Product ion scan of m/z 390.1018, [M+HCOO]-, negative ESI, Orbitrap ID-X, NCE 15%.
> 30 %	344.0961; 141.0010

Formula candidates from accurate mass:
C18H19NO4S (+0.3 ppm), C8H15ClF3N9O (-1.2 ppm), C13H17ClF5N3 (+1.4 ppm), C15H20FNO5S (-3.0 ppm); 38 CHNOPSFCl formulas within 5 ppm
Chemical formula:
C18H19NO4S
Annotated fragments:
344.0961 C18H18NO4S-; 141.0010 C6H5O2S-
Functional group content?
amide; sulfone; ketone; benzene ring
Top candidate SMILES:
CC(=O)c1cccc(NC(=O)CCCS(=O)(=O)c2ccccc2)c1
